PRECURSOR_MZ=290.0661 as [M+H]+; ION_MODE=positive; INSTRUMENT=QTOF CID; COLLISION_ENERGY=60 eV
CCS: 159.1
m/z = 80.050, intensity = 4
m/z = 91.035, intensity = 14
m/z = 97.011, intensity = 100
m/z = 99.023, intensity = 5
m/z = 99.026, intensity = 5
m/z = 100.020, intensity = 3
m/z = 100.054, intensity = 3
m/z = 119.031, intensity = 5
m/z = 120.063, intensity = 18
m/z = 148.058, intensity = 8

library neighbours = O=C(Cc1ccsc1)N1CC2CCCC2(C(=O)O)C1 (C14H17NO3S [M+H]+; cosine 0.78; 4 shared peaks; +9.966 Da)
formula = C12H13F2NO3S
precursor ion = C12H14F2NO3S+
fragments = 148.058 C6H8F2NO+, 120.063 C5H8F2N+, 119.031 C5H5F2O+, 100.054 C5H7FN+, 99.026 C5H7S+, 91.035 C4H5F2+
smiles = O=C(O)C1CN(C(=O)Cc2cccs2)CC1C(F)F
